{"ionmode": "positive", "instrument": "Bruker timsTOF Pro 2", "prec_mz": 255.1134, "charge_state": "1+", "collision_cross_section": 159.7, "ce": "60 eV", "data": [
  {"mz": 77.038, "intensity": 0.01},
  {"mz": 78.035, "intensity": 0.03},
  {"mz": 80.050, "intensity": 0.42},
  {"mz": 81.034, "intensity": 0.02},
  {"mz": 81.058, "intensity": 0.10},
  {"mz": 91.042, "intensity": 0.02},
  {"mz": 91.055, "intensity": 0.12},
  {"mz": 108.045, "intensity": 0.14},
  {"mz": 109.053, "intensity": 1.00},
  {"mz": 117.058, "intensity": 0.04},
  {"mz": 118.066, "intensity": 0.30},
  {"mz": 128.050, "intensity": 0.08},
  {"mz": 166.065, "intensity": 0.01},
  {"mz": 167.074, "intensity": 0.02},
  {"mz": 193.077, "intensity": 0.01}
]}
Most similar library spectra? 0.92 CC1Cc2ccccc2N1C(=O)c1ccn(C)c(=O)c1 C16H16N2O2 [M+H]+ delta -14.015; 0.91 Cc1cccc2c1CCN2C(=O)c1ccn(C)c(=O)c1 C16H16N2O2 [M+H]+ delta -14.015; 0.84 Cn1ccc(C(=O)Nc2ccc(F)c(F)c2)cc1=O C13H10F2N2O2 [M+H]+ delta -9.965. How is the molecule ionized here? [M+H]+. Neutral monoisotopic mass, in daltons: 254.1055. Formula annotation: C15H14N2O2. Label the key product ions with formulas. 118.066 C8H8N+, 109.053 C6H7NO+, 80.050 C5H6N+. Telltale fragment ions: 91.055 = benzyl/tropylium. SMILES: Cn1ccc(C(=O)N2CCc3ccccc32)cc1=O.
